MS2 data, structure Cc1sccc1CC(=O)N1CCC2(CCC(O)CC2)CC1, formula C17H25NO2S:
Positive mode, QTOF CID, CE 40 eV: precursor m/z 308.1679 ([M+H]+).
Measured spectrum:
# 30-100%
170.1543 [C10H20NO+]	111.0267 [C6H7S+]
# 5-30%
308.1685 [C17H26NO2S+]	93.0703 [C7H9+]	107.0860 [C8H11+]	178.1230 [C11H16NO+]	79.0547 [C6H7+]	150.1282 [C10H16N+]	135.1173 [C10H15+]
# 0-5%
133.1016 [C10H13+]	121.1016 [C9H13+]	168.1386 [C10H18NO+]	136.1134 [C9H14N+]	122.0977 [C8H12N+]	105.0705 [C8H9+]	97.0114 [C5H5S+]	77.0392 [C6H5+]	91.0546 [C7H7+]	113.0424 [C6H9S+]	150.0925 [C9H12NO+]
